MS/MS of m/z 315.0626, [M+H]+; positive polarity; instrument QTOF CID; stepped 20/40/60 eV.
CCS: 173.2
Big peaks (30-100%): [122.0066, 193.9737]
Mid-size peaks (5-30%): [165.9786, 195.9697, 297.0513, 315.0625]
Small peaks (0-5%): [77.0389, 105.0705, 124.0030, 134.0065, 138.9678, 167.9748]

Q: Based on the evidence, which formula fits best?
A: C16H14N2OS2
Q: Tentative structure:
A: Cc1ccc(C)c(NC(=O)c2csc(-c3cccs3)n2)c1
